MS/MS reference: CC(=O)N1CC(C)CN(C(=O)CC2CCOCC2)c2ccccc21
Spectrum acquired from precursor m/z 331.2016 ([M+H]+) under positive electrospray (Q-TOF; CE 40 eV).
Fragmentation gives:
# m/e;Abund
81.0706;3
83.0500;28
121.0767;14
162.1152;3
163.1236;100
205.1344;5
Collision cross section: 174.8
